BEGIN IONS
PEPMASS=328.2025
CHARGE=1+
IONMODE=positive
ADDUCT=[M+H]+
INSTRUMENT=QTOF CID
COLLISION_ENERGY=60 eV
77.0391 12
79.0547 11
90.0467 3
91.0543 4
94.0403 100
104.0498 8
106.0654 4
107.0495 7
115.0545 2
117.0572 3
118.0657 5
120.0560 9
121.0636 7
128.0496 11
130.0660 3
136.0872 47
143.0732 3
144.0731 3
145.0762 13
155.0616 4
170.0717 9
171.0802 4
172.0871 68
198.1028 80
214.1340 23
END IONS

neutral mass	327.1947
precursor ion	C19H26N3O2+
fragments	214.1340 C13H16N3+, 198.1028 C12H12N3+, 172.0871 C10H10N3+, 136.0872 C7H10N3+, 128.0496 C9H6N+, 94.0403 C4H4N3+, 79.0547 C6H7+, 77.0391 C6H5+
diagnostic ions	77.0391 = phenyl
formula	C19H25N3O2
rdbe	9
groups	amide; benzene ring; pyrazole
smiles	CC(C)c1cc(NC(=O)C(OC2CCCC2)c2ccccc2)[nH]n1
